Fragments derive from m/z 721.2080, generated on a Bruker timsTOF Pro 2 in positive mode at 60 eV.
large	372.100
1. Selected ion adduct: [2M+Na]+
2. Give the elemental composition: C16H19N3O4S
